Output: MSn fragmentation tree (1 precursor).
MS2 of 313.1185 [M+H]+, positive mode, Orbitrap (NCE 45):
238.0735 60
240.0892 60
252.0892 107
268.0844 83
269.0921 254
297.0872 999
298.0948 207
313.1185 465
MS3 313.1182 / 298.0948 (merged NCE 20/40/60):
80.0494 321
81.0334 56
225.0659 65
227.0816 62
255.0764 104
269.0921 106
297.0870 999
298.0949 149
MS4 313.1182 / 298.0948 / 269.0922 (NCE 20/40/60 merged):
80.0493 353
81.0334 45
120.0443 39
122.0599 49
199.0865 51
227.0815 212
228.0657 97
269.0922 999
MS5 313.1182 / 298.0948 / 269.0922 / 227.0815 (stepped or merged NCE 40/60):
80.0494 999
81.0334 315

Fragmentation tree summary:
C17H17N2O4+, minus CH3 gives C16H14N2O4+, minus CHO gives C15H13N2O3+, minus C2H2O gives C13H11N2O2+
Deduce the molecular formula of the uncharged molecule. C17H16N2O4. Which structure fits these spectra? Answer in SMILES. COc1ccc(-c2nc3ccc(NC(C)=O)cc3o2)cc1OC.
